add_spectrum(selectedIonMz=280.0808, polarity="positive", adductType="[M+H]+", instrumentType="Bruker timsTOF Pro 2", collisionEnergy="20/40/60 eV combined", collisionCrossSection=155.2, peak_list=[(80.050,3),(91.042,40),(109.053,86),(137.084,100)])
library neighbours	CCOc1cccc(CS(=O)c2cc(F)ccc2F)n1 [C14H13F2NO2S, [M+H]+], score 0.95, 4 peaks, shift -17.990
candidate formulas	C11H15F2NO3S (-2.0 ppm), C14H14FNO2S (+2.1 ppm), C13H13NO6 (-2.7 ppm); 29 CHNOPSFCl formulas within 10 ppm
formula	C14H14FNO2S
fragments	91.042 C6H5N+, 80.050 C5H6N+
smiles	CCOc1cccc(CS(=O)c2cccc(F)c2)n1
